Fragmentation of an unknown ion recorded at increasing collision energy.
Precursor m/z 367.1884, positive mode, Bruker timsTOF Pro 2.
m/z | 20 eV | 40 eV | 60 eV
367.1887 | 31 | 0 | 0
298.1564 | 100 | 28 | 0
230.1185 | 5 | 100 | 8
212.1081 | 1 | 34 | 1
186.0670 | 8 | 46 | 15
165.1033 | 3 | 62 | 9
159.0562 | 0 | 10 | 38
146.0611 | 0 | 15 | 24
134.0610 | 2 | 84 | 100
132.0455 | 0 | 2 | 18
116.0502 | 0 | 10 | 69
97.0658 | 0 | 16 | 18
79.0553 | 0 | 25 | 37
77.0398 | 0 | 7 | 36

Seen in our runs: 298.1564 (C17H20N3O2+) tops the low-energy scan, 134.0610 (C8H8NO+) tops the high-energy scan.
Question: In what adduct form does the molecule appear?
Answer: [M+H]+
Question: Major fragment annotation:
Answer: 298.1564 C17H20N3O2+; 230.1185 C14H16NO2+; 212.1081 C14H14NO+; 186.0670 C10H8N3O+; 165.1033 C9H13N2O+; 159.0562 C9H7N2O+; 146.0611 C9H8NO+; 134.0610 C8H8NO+
Question: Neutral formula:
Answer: C19H22N6O2
Question: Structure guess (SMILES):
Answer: O=C(NC1CC(Cn2cccn2)CC1O)c1ccccc1Cn1cncn1
